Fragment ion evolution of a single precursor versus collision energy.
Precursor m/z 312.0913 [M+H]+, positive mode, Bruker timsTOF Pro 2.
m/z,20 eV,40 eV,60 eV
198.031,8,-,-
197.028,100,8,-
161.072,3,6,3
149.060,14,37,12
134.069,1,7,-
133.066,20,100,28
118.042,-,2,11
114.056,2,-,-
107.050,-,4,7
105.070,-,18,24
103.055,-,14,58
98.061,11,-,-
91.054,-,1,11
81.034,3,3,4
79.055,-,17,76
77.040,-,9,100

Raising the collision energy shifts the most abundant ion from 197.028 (C9H9O3S+) to 77.040 (C6H5+).
{"formula": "C14H17NO5S", "smiles": "CC1Cc2cc(S(=O)(=O)NC3CC(C(=O)O)C3)ccc2O1"}
